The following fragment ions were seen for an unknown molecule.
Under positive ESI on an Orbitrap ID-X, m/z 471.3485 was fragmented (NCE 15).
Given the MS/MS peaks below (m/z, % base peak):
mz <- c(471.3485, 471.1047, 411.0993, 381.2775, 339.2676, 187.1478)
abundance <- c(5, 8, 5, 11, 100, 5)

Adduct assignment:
[M+H-H2O]+
exact_mass_neutral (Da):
488.3502
Q: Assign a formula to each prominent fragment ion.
381.2775 C26H37O2+, 339.2676 C24H35O+, 187.1478 C14H19+
Peak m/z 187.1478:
C14H19+
From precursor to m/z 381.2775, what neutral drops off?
C4H10O2
Molecular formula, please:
C30H48O5
In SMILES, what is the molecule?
C1C2OC(C(O)C(C)(C)O)CC(C)C2=C2CC(O)C3C4(C)CCC(=O)C(C)(C)C4CCC3(C)C12C
Known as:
alisol F
